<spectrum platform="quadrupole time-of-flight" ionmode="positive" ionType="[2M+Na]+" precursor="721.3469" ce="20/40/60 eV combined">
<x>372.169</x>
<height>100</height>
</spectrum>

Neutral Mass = 349.1790
Formula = C21H23N3O2
Fragments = 372.169 C21H23N3NaO2+
